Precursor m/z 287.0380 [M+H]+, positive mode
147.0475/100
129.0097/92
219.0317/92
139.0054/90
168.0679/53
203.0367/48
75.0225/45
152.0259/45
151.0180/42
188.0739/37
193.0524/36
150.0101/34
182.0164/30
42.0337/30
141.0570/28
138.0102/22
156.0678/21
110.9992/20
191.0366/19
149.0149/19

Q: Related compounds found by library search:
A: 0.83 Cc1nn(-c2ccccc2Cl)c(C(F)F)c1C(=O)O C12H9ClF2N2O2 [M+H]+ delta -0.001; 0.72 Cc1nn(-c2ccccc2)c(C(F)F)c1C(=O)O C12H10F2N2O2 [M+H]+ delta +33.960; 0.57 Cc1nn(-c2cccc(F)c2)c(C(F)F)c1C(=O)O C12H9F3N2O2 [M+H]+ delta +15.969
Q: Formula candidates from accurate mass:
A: C8H10N6O2S2 (+0.2 ppm), C9H16Cl2N2O2S (-0.8 ppm), C8H7F5N4S (-1.5 ppm), C12H9ClF2N2O2 (-4.7 ppm); 25 CHNOPSFCl formulas within 5 ppm
Q: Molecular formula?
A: C12H9ClF2N2O2
Q: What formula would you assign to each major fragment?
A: 219.0317 C11H8ClN2O+; 203.0367 C11H8ClN2+; 75.0225 C6H3+
Q: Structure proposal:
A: Cc1nn(-c2cccc(Cl)c2)c(C(F)F)c1C(=O)O
Q: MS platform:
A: Orbitrap ID-X
Q: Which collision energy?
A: 60% (normalized)
